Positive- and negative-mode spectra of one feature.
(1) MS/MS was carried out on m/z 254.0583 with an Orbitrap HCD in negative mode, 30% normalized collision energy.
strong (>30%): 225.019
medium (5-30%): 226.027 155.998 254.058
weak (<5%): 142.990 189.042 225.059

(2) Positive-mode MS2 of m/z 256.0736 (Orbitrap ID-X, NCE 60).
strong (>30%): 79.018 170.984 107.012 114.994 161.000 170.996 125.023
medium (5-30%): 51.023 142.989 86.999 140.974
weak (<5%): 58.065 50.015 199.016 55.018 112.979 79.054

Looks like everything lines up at 255.0656 from 254.0583 as [M-H]-, 255.0663 from 256.0736 as [M+H]+ neutral.
Question: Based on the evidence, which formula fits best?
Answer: C12H14ClNO3
Question: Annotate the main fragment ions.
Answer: from the [M-H]- precursor, 226.027 C10H9ClNO3-, 225.019 C10H8ClNO3-, 155.998 C7H5ClO2-, 142.990 C6H4ClO2-
Question: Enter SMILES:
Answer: CCOc1cc(C(=O)NC2CC2)cc(Cl)c1O
